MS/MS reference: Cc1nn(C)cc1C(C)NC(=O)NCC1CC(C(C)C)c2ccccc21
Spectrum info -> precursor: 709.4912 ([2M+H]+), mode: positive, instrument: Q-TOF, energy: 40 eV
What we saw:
[(97.076 191);(123.092 202);(355.250 999)]
Collision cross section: 272.3
